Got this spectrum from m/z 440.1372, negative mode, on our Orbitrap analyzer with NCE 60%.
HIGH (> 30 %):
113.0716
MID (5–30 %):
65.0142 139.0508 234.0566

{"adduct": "[M-H]-", "neutral_mass": "441.1446", "precursor_ion": "C19H21F3N5O2S-", "formula": "C19H22F3N5O2S", "groups": "amide, urea, pyridine, pyrrolidine, thiazole, trifluoromethyl", "name": "alpelisib", "smiles": "Cc1nc(NC(=O)N2CCCC2C(N)=O)sc1-c1ccnc(C(C)(C)C(F)(F)F)c1"}
